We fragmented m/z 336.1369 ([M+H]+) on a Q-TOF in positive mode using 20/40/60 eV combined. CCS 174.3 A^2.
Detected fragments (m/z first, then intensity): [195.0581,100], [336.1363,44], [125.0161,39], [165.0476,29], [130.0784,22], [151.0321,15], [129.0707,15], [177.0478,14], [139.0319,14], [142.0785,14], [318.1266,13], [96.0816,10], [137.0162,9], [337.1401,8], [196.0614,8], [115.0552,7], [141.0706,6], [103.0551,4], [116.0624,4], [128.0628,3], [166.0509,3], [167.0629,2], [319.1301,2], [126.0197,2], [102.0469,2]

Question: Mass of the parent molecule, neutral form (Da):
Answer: 335.1288
Question: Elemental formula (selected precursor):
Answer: C18H23ClNO3+
Question: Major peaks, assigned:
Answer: 195.0581 C11H12ClO+, 165.0476 C10H10Cl+, 125.0161 C7H6Cl+
Question: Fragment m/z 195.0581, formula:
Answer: C11H12ClO+
Question: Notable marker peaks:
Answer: 125.0161 = chlorobenzyl
Question: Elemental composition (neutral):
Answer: C18H22ClNO3
Question: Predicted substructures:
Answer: amide, alcohol, benzene ring, pyrrolidine, aryl chloride
Question: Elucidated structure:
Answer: O=C(N1CC(O)C2(CC2)C1)C1(c2cccc(Cl)c2)CCOCC1
